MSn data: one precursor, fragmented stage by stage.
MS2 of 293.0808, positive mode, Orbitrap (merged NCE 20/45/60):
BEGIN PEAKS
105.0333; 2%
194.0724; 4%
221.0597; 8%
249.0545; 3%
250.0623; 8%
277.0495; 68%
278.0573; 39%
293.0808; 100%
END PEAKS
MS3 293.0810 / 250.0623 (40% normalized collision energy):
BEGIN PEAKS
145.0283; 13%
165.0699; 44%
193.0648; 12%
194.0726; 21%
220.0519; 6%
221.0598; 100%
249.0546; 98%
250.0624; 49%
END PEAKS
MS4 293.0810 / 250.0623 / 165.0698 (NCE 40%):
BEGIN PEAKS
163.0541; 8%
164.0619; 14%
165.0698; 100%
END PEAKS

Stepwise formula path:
C18H13O4+, minus C2H3O gives C16H10O3+
- Adduct: [M+H]+
- Predicted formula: C18H12O4
- Which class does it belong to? Phenylpropanoids and polyketides > Flavonoids
- Natural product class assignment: Shikimates and Phenylpropanoids > Flavonoids
- 2D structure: c1cc2c(=O)c(OC)c(-c3ccccc3)oc2c2ccoc12
- Identify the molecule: Karanjin
